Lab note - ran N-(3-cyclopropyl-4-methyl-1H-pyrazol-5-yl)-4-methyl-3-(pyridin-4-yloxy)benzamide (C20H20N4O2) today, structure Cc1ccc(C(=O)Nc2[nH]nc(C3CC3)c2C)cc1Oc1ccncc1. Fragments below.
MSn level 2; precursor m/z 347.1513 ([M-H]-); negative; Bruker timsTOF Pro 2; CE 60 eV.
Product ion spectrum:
Dominant | 94.030 [C5H4NO-] / 162.068 [C8H8N3O-]
Intermediate | 147.044
Minor | 132.056 [C7H6N3-]
CCS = 196.5
